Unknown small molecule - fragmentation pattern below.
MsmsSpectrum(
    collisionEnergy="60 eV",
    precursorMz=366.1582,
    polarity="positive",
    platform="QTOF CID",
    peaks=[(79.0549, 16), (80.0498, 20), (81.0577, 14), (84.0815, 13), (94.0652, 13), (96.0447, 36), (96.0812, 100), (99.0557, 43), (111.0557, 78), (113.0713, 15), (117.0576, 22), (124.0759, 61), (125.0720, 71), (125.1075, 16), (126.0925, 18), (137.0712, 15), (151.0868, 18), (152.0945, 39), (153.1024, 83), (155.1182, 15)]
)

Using [M+H]+, the arithmetic 366.1582 - 1.0073 gives 365.1509 Da for M.
10 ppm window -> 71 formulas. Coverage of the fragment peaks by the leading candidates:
C13H21F2N5O5 -0.4 ppm, 100%
C18H24ClN3O3 +0.8 ppm, 100%
C17H24N3O4P +1.3 ppm, 100%
C24H19N3O -5.2 ppm, 100%
Coverage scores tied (C18H24ClN3O3, C24H19N3O); formula set to C18H24ClN3O3 (+0.8 ppm, RDBE 8).
Main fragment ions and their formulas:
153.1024 C8H13N2O+, loss of C10H12ClNO2
125.0720 C6H9N2O+, loss of C12H16ClNO2
124.0759 C7H10NO+, loss of C11H15ClN2O2
111.0557 C5H7N2O+, loss of C13H18ClNO2
96.0812 C6H10N+, loss of C12H15ClN2O3
Conclusion: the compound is COC(CNC(=O)N1CCCC2C(=O)N(C)CC21)c1ccc(Cl)cc1, formula C18H24ClN3O3.
